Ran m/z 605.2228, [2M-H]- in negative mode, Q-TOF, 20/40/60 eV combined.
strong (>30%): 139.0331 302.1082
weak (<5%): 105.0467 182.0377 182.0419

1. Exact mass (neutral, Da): 303.1154
2. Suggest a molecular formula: C14H17N5OS
3. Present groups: urea; thiazole; pyrimidine
4. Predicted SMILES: c1(NC(=O)NCCc2ncc(C)cn2)nc2c(s1)CCC2
5. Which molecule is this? 3-{4H,5H,6H-cyclopenta[d][1,3]thiazol-2-yl}-1-[2-(5-methylpyrimidin-2-yl)ethyl]urea
